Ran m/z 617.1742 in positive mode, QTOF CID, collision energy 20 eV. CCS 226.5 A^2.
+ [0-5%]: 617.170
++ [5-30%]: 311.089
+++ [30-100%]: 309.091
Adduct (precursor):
[2M+H]+
Which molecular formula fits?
C14H16N2O4S
